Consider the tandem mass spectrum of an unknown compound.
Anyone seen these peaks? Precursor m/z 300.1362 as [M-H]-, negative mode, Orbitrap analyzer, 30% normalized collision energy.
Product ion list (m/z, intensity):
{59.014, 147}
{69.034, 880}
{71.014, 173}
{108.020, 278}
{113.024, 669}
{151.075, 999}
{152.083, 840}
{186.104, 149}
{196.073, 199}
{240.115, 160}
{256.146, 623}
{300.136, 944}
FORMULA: C16H19N3O3
SMILES: Cc1ccccc1Cn1ccc(NC(=O)CCCC(=O)O)n1
